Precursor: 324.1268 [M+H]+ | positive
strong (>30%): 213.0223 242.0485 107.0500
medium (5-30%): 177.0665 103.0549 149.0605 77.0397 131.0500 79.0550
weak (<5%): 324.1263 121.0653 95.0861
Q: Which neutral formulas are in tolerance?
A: C16H21NO4S (+1.2 ppm), C11H19ClF5N3 (+2.3 ppm), C16H22ClN3S (-8.6 ppm), C12H17N7O2S (+9.5 ppm); 45 CHNOPSFCl formulas within 10 ppm
Q: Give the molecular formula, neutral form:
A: C16H21NO4S
Q: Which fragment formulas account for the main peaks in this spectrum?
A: 242.0485 C10H12NO4S+; 213.0223 C9H9O4S+; 103.0549 C8H7+
Q: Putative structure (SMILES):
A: CC1=C(C)CN(S(=O)(=O)c2ccc(CCC(=O)O)cc2)CC1
Q: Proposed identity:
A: 3-{4-[(4,5-dimethyl-1,2,3,6-tetrahydropyridin-1-yl)sulfonyl]phenyl}propanoic acid
Q: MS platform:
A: Bruker timsTOF Pro 2
Q: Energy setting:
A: 20/40/60 eV combined
Q: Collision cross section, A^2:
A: 175.1
